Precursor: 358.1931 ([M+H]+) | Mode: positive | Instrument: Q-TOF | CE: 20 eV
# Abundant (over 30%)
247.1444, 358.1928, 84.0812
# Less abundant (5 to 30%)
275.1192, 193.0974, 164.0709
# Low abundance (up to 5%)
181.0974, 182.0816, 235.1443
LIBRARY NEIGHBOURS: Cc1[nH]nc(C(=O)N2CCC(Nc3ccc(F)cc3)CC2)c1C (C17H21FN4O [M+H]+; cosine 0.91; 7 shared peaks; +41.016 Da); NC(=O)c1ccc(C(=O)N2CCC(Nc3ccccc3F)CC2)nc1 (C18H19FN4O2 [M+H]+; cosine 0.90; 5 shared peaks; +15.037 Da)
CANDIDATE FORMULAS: C11H27N5O8 (-0.4 ppm), C20H24FN3O2 (+1.6 ppm), C13H32N3O4PS (+2.0 ppm), C15H24F5N3O (+5.2 ppm), C15H33ClNO4P (+6.3 ppm); 48 CHNOPSFCl formulas within 10 ppm
FORMULA: C20H24FN3O2
SMILES: O=C(c1coc(C2CCCC2)n1)N1CCC(Nc2ccc(F)cc2)CC1
